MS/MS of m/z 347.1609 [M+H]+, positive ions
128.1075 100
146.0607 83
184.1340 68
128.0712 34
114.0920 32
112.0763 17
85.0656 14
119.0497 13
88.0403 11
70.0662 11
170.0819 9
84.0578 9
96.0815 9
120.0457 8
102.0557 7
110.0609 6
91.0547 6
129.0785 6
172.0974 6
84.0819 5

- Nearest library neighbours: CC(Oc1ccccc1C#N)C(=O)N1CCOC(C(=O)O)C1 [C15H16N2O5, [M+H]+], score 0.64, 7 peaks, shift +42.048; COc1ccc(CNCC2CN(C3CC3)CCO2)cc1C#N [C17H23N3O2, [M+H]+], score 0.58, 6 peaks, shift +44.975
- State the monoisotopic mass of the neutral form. 346.1529
- Which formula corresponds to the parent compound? C18H22N2O5
- Output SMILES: CC(Oc1ccccc1C#N)C(=O)N(CCC(=O)O)CC1CCCO1
- Name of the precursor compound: 3-[2-(2-cyanophenoxy)-N-[(oxolan-2-yl)methyl]propanamido]propanoic acid
- Instrument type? Bruker timsTOF Pro 2
- Energy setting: 40 eV
- CCS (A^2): 177.2
